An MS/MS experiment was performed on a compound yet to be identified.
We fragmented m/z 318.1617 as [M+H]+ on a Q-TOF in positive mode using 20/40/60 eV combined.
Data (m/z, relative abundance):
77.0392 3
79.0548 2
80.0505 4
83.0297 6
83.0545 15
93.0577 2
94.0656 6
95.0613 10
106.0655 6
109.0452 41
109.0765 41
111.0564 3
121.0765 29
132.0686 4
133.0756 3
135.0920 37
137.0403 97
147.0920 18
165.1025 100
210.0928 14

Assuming [M+H]+, subtracting the adduct gives 318.1617 - 1.0073 = 317.1544 Da for the neutral.
Taking C17H20FN3O2 from the 30 candidates at 10 ppm (+1.5 ppm error, RDBE 9).
My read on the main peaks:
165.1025 C9H13N2O+, loss of C8H8FNO
147.0920 C9H11N2+, loss of C8H10FNO2
137.0403 C8H6FO+, loss of C9H15N3O
135.0920 C8H11N2+, loss of C9H10FNO2
121.0765 C7H9N2+, loss of C10H12FNO2
109.0765 C6H9N2+, loss of C11H12FNO2
109.0452 C7H6F+, loss of C10H15N3O2; fluorobenzyl
Bond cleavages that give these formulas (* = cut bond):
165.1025 *C1CCOC(c2cnn(C)c2)C1
137.0403 *C(=O)c1ccc(C)c(F)c1
109.0765 *CC(*)c1cnn(C)c1
109.0452 *c1ccc(C)c(F)c1
ID: Cc1ccc(C(=O)NC2CCOC(c3cnn(C)c3)C2)cc1F  FORMULA: C17H20FN3O2
